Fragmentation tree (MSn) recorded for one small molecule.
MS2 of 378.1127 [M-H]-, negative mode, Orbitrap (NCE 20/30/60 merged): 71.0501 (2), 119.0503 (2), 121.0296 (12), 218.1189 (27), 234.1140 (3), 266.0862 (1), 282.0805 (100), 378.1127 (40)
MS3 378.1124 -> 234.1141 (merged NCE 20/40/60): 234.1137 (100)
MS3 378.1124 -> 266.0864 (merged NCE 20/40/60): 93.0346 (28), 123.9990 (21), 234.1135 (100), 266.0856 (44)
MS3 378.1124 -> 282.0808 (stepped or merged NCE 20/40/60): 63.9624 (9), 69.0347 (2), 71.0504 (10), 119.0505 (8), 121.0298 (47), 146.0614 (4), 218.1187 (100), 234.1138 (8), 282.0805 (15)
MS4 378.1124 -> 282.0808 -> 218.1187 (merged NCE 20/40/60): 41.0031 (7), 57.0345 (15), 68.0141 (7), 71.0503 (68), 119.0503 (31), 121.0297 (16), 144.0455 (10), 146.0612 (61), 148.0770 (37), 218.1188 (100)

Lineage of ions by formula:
C17H20N3O5S- -(C4H4N2O2)-> C13H16NO3S-
C17H20N3O5S- -(C4H4N2O)-> C13H16NO4S- -(O2S)-> C13H16NO2-
Molecular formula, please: C17H21N3O5S
Deduced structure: Cc1cc(NS(=O)(=O)c2cccc(C(=O)N3CCOCC(C)C3)c2)no1
